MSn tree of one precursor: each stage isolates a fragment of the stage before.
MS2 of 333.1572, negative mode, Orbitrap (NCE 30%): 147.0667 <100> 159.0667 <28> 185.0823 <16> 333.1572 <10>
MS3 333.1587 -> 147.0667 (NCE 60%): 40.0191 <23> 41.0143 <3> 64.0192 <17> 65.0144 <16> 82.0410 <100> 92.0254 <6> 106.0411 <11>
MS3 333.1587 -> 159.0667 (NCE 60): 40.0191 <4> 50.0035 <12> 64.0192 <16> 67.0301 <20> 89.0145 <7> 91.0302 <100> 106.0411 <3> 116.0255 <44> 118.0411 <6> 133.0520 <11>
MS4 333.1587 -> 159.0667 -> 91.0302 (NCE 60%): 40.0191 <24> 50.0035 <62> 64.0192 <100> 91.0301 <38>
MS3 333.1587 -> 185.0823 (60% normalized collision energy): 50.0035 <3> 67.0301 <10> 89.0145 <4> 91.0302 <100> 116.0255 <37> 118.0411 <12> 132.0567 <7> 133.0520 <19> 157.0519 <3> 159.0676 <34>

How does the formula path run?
C17H17N8- -(C10H10N4)-> C7H7N4-
C17H17N8- -(C9H10N4)-> C8H7N4-
C17H17N8- -(C7H8N4)-> C10H9N4-
ADDUCT	[M-H]-
FORMULA	C17H18N8
SMILES	c12ccnn1c(N1CCN(c3ncnc4cc[nH]c34)CC1)cc(C)n2
